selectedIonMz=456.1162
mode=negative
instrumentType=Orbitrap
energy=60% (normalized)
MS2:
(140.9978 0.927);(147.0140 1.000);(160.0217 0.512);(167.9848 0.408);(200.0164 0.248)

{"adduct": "[M-H]-", "formula": "C23H24ClN3O3S", "rdbe": "13", "smiles": "COc1ccc(Cl)cc1NC(=O)CSc1cn(CC(=O)N2CCCC2)c2ccccc12"}
